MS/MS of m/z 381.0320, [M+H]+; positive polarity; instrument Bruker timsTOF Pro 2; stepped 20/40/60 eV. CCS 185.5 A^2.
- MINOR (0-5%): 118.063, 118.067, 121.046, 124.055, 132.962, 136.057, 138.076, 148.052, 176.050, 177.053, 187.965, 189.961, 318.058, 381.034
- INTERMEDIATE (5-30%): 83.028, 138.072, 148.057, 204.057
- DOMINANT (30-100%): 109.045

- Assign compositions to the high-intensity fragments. 109.045 C7H6F+
- Propose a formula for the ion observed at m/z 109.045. C7H6F+
- What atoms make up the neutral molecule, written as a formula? C16H11Cl2FN4O2
- Functional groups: amide; phenol; benzene ring; aryl fluoride; aryl chloride
- Proposed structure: O=C(Nc1cc(Cl)c(O)c(Cl)c1)c1cn(Cc2cccc(F)c2)nn1
